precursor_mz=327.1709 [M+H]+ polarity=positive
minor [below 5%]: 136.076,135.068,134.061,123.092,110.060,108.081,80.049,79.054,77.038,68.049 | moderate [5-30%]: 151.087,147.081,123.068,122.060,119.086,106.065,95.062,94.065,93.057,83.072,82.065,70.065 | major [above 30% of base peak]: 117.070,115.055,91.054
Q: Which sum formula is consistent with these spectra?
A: C19H22N2O3
Q: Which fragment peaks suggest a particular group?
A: 91.054 = benzyl/tropylium, 70.065 = pyrrolinium (proline/pyrrolidine immonium)
Q: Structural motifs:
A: amide, benzene ring, pyrrolidine
Q: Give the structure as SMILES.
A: Cc1cc(C2CCCN2C(=O)COc2ccc3c(c2)CCC3)no1
Q: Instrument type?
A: Bruker timsTOF Pro 2
Q: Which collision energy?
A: 60 eV
Q: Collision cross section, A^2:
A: 182.9
